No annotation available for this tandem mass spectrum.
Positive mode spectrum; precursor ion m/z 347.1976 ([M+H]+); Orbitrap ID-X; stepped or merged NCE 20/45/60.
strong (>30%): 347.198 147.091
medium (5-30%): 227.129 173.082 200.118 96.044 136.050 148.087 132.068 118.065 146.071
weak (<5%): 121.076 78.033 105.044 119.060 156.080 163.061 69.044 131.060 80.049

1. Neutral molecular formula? C20H22N6
2. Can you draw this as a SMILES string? Cc1nnc(-c2cccc(C)c2)nc1N1CCN(c2ccccn2)CC1
3. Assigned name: 6-METHYL-3-(3-METHYLPHENYL)-5-[4-(PYRIDIN-2-YL)PIPERAZIN-1-YL]-1,2,4-TRIAZINE
